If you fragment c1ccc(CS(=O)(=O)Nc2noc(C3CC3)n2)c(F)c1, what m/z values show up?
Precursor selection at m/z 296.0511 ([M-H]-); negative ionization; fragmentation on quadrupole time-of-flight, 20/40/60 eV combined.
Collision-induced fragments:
# >30%
109.046 173.008 296.051
# 5-30%
63.962 123.044 213.013
CCS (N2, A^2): 166.2
